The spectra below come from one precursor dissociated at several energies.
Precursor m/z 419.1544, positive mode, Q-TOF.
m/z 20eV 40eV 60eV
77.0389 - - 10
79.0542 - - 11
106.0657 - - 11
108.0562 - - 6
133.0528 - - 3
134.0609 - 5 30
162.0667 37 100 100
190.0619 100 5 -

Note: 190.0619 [C9H8N3O2+] is the top peak at low CE, replaced by 162.0667 [C8H8N3O+] once the energy is high.
Ionized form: [M+H]+. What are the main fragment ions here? 190.0619 C9H8N3O2+, 162.0667 C8H8N3O+, 134.0609 C8H8NO+, 106.0657 C7H8N+, 79.0542 C6H7+, 77.0389 C6H5+. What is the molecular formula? C23H22N4O2S. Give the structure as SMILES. Cc1ccc(Sc2ccc(NC(=O)Cc3c(C)[nH]c4ccnn4c3=O)cc2)c(C)c1.
